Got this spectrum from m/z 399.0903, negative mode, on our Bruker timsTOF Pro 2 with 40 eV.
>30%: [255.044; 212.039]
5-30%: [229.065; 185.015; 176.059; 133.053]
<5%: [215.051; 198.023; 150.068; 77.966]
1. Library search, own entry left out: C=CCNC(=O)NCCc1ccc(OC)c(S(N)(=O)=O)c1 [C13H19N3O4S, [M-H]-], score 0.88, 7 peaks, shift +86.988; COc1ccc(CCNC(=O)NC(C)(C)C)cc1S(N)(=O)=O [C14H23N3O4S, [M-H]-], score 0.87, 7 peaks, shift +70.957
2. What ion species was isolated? [M+Cl]-
3. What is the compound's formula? C16H20N4O4S
4. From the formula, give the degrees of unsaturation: 9
5. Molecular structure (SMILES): COc1ccc(CCNC(=O)NCc2cccnc2)cc1S(N)(=O)=O
